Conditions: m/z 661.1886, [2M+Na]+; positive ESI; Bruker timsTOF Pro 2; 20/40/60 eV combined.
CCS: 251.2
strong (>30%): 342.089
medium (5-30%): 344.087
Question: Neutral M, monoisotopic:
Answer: 319.0991
Question: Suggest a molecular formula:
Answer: C15H17N3O3S
